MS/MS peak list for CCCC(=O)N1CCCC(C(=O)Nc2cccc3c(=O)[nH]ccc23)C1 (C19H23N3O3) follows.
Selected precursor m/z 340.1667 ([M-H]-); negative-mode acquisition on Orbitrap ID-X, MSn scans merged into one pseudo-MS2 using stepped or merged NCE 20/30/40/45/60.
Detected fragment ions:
Mass | intensity
41.998 | 19
112.077 | 5
116.051 | 2
132.046 | 20
158.049 | 3
159.056 | 86
171.056 | 3
252.114 | 2
270.124 | 100
340.166 | 36
